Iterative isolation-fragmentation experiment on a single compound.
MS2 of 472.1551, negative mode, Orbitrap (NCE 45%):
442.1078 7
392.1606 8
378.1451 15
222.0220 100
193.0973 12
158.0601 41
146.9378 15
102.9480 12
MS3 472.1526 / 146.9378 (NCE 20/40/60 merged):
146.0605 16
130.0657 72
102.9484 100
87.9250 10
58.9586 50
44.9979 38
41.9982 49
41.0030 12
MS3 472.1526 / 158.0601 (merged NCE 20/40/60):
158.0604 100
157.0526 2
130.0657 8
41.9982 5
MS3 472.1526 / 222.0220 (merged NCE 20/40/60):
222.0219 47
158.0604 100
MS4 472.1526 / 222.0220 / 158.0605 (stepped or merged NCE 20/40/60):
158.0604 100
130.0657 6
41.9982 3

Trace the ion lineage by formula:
C23H26N3O6S-, minus C13H18N2O3 gives C10H8NO3S-, minus O2S gives C10H8NO-
{"adduct": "[M-H]-", "formula": "C23H27N3O6S", "smiles": "CCN(CC)C(=O)c1cc(NS(=O)(=O)c2ccc3[nH]c(=O)cc(C)c3c2)c(OC)c(OC)c1"}
